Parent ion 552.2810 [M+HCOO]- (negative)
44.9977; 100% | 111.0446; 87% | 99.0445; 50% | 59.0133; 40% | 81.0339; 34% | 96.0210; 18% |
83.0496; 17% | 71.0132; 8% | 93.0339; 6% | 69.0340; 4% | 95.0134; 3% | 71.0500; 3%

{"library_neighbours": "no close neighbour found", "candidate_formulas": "C27H41NO8 (-0.8 ppm), C22H38N9O3P (-1.4 ppm), C28H45NO3S2 (-2.5 ppm); 70 CHNOPSFCl formulas within 5 ppm", "formula": "C27H41NO8", "fragments": "111.0446 C6H7O2-; 99.0445 C5H7O2-; 44.9977 CHO2-", "class": "Fatty Acyls", "np_class": "Fatty acids > Fatty amides", "smiles": "CC(=O)OC(C)C=CC(=O)NC1CC(C)C(CC=C(C)C=CC2OC(C)(O)CC3(CO3)C2O)OC1C", "instrument": "Orbitrap ID-X", "collision_energy": "NCE 60%"}
